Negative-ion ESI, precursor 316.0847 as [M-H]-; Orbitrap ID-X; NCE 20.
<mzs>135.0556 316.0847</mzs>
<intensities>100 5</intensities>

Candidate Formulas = C9H21ClFN5S2 (+2.8 ppm), C16H16ClN3O2 (-3.6 ppm), C8H18Cl2FN7O (-4.5 ppm); 30 CHNOPSFCl formulas within 5 ppm
Formula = C16H16ClN3O2
Smiles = O=C(NCCn1cnc(C2CC2)cc1=O)c1ccc(Cl)cc1
